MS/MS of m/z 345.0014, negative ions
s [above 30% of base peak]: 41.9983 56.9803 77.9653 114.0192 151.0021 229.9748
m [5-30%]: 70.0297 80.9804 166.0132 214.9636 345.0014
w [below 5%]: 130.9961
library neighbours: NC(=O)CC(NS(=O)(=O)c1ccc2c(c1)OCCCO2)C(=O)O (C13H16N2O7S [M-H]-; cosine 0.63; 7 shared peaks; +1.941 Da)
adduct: [M-H]-
formula: C12H11FN2O5S2
diagnostic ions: 41.9983 = cyanate
smiles: c1(F)ccc2sc(S(=O)(=O)NC(CC(N)=O)C(=O)O)cc2c1
instrument: Orbitrap ID-X, MSn scans merged into one pseudo-MS2
collision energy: merged NCE 20/30/40/60
